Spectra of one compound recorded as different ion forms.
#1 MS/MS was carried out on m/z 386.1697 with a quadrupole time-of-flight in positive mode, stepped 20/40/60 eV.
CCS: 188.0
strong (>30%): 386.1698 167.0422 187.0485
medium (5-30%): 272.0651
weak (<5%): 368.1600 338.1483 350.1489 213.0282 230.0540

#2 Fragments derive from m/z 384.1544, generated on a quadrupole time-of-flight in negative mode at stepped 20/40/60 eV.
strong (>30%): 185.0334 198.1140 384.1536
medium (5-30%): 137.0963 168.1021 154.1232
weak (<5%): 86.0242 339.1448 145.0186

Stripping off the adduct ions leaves 385.1624 from 386.1697 as [M+H]+; 385.1617 from 384.1544 as [M-H]-.
Anyone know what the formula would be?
C18H22F3N3O3
Determine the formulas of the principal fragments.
from the [M-H]- precursor, 198.1140 C10H16NO3-; 185.0334 C8H4F3N2-; 168.1021 C9H14NO2-; 154.1232 C9H16NO-; 137.0963 C9H13O-
Structural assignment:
O=C(NC(CO)C(O)C1CCCCC1)c1c(C(F)(F)F)nc2ccccn12
